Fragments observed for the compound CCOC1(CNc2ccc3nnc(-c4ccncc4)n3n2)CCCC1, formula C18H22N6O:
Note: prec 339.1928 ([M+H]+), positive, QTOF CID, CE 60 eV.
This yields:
Big peaks at m/z 79.041 [C5H5N+]	91.042	105.045	170.071	198.078 [C10H8N5+]	212.081.
Mid-size peaks at m/z 116.050	142.053	143.061	169.064	225.090 [C11H9N6+]	293.151 [C16H17N6+].
